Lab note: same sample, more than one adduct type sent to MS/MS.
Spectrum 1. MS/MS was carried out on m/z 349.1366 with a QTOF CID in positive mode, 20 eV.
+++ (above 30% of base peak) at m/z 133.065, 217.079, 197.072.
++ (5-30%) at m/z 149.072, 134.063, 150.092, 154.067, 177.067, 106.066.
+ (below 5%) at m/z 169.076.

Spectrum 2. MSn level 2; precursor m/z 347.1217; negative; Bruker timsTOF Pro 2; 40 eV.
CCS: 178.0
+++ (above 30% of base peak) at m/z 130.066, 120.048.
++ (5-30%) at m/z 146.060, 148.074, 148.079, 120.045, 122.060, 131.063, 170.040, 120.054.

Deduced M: 348.1293 from 349.1366 as [M+H]+; 348.1290 from 347.1217 as [M-H]-.
Formula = C18H18F2N2O3
Fragments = from the [M+H]+ precursor, 217.079 C9H11F2N2O2+; 197.072 C9H10FN2O2+; 169.076 C11H9N2+; 150.092 C9H12NO+; 133.065 C9H9O+
Smiles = O=C(NCc1cccc(OC(F)F)c1)NC1c2ccccc2CC1O
Name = 1-{[3-(difluoromethoxy)phenyl]methyl}-3-[(1S,2R)-2-hydroxy-2,3-dihydro-1H-inden-1-yl]urea
